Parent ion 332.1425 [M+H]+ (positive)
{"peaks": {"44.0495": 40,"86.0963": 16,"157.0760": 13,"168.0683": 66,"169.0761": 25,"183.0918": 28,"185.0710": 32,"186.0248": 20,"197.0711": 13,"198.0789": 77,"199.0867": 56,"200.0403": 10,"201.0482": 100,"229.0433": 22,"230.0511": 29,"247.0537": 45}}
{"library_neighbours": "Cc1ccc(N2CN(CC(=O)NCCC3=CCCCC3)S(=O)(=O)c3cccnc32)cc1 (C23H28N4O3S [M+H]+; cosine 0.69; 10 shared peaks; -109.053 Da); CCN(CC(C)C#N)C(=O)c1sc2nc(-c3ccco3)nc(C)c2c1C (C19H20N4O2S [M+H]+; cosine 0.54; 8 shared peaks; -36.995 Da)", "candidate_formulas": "C17H21N3O2S (-0.7 ppm), C15H23FNO4P (+1.1 ppm), C9H23ClFN7OS (-1.5 ppm); 26 CHNOPSFCl formulas within 5 ppm", "formula": "C17H21N3O2S", "fragments": "247.0537 C12H11N2O2S+, 201.0482 C11H9N2S+, 168.0683 C11H8N2+", "smiles": "CCCCN1CN(c2ccc(C)cc2)c2ncccc2S1(=O)=O", "name": "2-BUTYL-4-(4-METHYLPHENYL)-3,4-DIHYDRO-2H-PYRIDO[2,3-E][1,2,4]THIADIAZINE 1,1-DIOXIDE", "instrument": "Orbitrap ID-X", "collision_energy": "60% (normalized)"}
